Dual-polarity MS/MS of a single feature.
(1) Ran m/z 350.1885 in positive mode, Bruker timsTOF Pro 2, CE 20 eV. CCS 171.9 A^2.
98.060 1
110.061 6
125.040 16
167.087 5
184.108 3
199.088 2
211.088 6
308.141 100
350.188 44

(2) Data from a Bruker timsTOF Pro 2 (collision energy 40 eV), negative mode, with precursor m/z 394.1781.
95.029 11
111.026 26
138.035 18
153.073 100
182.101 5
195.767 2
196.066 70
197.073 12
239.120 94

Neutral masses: 349.1812 from 350.1885 as [M+H]+; 349.1799 from 394.1781 as [M+HCOO]-.
Formula	C18H24FN3O3
Fragments	from the [M+HCOO]- precursor, 239.120 C12H16FN2O2-; 197.073 C9H10FN2O2-; 196.066 C9H9FN2O2-; 153.073 C9H10FO-; 111.026 C6H4FO-
Smiles	Cc1noc(C)c1CN(C)C(=O)NCc1ccc(OC(C)C)c(F)c1
